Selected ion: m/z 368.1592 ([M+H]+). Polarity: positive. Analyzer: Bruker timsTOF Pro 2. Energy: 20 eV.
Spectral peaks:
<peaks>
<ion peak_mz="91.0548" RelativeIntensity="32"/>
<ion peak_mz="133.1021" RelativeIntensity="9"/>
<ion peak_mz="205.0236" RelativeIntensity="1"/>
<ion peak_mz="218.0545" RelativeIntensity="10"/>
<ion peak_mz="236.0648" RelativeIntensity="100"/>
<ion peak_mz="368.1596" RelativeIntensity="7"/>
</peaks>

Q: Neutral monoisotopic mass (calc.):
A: 367.1508
Q: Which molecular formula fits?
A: C18H20F3N3O2
Q: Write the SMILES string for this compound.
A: CCC(Cc1ccccc1)N(C)C(=O)c1ccc(OCC(F)(F)F)nn1
